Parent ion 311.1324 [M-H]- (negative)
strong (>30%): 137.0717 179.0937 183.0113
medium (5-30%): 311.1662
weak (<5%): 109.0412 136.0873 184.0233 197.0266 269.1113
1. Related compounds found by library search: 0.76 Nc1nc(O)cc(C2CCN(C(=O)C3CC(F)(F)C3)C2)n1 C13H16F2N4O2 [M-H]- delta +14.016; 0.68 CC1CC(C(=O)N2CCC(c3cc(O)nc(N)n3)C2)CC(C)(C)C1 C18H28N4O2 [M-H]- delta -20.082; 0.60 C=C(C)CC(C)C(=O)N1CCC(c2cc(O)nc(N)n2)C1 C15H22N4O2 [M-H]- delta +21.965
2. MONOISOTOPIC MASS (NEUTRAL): 312.1398
3. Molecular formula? C14H18F2N4O2
4. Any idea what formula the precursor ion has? C14H17F2N4O2-
5. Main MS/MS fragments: 179.0937 C8H11N4O-, 137.0717 C7H9N2O-, 109.0412 C5H5N2O-
6. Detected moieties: amide; pyrrolidine; pyrimidine
7. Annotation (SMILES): Nc1nc(O)cc(C2CCN(C(=O)CC3CC(F)(F)C3)C2)n1
8. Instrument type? Bruker timsTOF Pro 2
9. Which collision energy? 40 eV
10. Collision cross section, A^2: 191.3
